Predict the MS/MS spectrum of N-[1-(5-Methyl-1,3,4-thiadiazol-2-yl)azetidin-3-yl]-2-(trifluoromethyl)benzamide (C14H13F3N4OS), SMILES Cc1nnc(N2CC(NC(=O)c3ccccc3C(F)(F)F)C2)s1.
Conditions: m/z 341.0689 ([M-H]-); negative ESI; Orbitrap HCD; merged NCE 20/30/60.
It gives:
picco 41.9982 int. 0.09 [CNO-]
picco 57.9753 int. 0.10
picco 94.0407 int. 0.03
picco 145.0267 int. 1.00 [C7H4F3-]
picco 167.0394 int. 0.15 [C6H7N4S-]
picco 189.0165 int. 0.05
picco 195.0340 int. 0.27 [C7H7N4OS-]
picco 341.0683 int. 0.29 [C14H12F3N4OS-]
